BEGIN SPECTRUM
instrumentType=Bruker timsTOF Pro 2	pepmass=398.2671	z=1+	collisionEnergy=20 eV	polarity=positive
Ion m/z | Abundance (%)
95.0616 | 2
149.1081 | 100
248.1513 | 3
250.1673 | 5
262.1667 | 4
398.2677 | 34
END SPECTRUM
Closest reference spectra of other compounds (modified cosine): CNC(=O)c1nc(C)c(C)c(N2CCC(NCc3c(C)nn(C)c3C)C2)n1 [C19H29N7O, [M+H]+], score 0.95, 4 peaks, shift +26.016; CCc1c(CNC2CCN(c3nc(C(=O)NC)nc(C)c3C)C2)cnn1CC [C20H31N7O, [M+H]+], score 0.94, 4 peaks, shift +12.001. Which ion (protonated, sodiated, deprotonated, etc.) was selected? [M+H]+. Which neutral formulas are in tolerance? C21H31N7O (+2.1 ppm), C19H41FNO2PS (+4.7 ppm), C16H37FN5O3P (-5.0 ppm); 36 CHNOPSFCl formulas within 10 ppm. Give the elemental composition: C21H31N7O. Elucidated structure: CNC(=O)c1nc(C)c(C)c(N2CCC(NCc3cnn(C4CCC4)c3C)C2)n1.
